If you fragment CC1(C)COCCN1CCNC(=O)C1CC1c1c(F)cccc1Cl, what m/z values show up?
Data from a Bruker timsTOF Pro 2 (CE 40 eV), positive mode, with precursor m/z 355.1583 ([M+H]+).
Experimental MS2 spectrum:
[133.0454,0.04] "C9H6F+"
[134.0533,0.07] "C9H7F+"
[143.0064,0.02] "C7H5ClF+"
[162.0487,0.08]
[169.0225,0.12] "C9H7ClF+"
[197.0173,0.27] "C10H7ClFO+"
[240.0593,1.00] "C12H12ClFNO+"
